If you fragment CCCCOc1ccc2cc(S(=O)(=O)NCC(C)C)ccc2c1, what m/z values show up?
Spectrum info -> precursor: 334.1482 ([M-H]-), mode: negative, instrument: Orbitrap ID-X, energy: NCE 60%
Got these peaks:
63.9618, 162 O2S-; 64.9696, 299 HO2S-; 143.0495, 1000 C10H7O-; 158.0363, 258; 170.0603, 827; 198.1040, 202 C14H14O-; 201.0910, 155; 206.0021, 624; 207.0113, 281 C10H7O3S-
